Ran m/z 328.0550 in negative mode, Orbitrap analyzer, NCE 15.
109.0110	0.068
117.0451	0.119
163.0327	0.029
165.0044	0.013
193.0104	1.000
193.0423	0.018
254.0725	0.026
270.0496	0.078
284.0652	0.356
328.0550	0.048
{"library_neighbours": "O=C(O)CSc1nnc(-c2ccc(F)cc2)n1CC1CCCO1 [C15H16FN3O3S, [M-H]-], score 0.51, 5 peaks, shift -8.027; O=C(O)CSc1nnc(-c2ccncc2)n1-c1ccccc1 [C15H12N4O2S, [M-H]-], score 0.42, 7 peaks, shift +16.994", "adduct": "[M-H]-", "candidate_formulas": "C11H15N5O3S2 (+2.0 ppm), C15H14ClF2NO3 (-2.3 ppm), C6H16ClF3N5O3P (-2.6 ppm), C16H12FN3O2S (-3.5 ppm), C12H8FN9S (+4.7 ppm); 39 CHNOPSFCl formulas within 5 ppm", "formula": "C16H12FN3O2S", "precursor_ion": "C16H11FN3O2S-", "groups": "carboxylic acid; thioether; benzene ring; aryl fluoride", "smiles": "c1(-n2c(SCC(=O)O)nnc2-c2ccc(F)cc2)ccccc1"}
